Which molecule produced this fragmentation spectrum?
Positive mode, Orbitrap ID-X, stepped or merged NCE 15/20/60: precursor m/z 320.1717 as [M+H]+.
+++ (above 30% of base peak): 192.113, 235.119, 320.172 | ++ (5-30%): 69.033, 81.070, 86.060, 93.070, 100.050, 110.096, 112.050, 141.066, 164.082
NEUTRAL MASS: 319.1644
FORMULA: C15H21N5O3
SMILES: Cn1c(C2C(C3CC3)CCN2C(=O)N2CCCC2=O)n[nH]c1=O
